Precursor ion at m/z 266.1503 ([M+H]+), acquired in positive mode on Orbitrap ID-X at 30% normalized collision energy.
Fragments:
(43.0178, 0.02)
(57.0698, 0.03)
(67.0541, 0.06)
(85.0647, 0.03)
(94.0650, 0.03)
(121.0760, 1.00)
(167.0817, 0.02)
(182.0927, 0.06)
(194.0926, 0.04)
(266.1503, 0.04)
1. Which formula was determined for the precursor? C13H20N3O3+
2. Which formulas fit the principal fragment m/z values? 182.0927 C8H12N3O2+, 121.0760 C7H9N2+, 67.0541 C5H7+
3. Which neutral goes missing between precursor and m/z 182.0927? C5H8O
4. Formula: C13H19N3O3
5. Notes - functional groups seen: amide; pyrazole
6. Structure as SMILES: O=C(NOC1CCOCC1)C1CCCc2ccnn21
